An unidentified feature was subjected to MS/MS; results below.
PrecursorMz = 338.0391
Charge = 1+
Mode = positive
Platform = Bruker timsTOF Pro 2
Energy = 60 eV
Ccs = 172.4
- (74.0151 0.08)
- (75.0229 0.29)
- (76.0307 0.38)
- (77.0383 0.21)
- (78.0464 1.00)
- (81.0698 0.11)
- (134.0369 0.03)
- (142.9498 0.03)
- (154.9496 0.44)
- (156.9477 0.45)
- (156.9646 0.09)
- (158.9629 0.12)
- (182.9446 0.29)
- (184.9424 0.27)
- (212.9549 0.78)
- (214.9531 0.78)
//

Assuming [M+H]+, what neutral mass results? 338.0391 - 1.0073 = 337.0318 Da.
Elemental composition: C15H16BrNO3, +1.4 ppm, RDBE 8.
The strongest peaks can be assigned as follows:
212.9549 C8H6BrO2+, loss of C7H11NO
182.9446 C7H4BrO+, loss of C8H13NO2
154.9496 C6H4Br+, loss of C9H13NO3
78.0464 C6H6+, loss of C9H11BrNO3
76.0307 C6H4+, loss of C9H13BrNO3
Fragment-to-structure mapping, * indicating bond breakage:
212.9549 *Cc1cc(Br)c2c(c1)OCO2
Verdict: O=C(NCc1cc(Br)c2c(c1)OCO2)C1CC=CCC1 (formula C15H16BrNO3).
